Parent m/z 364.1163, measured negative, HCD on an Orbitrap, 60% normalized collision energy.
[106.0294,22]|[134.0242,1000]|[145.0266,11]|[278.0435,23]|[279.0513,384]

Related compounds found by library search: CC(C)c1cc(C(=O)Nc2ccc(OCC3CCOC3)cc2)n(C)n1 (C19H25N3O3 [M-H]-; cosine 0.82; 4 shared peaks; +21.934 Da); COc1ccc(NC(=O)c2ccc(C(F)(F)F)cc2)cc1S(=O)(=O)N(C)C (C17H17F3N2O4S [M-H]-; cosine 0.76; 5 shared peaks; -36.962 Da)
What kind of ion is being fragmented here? [M-H]-
Q: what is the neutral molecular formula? C19H18F3NO3
Report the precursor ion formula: C19H17F3NO3-
Ring/double-bond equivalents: 10
Groups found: amide, benzene ring, trifluoromethyl
Suggested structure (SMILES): O=C(Nc1ccc(OCC2CCCO2)cc1)c1cccc(C(F)(F)F)c1
